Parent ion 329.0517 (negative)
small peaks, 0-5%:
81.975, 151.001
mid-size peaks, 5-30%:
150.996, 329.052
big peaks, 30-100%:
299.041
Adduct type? [M-H]-
Computed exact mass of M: 330.0587
Neutral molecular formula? C15H11FN4O2S
Annotate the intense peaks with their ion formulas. 299.041 C14H8FN4OS-; 150.996 C6H3N2OS-
Groups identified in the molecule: amide; benzene ring; thiazole; aryl fluoride
Putative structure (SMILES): O=C(Nc1nc2c(s1)COCC2)c1cc(F)cc2nccnc12
Instrument: Bruker timsTOF Pro 2
Energy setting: 20 eV
CCS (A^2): 257.5
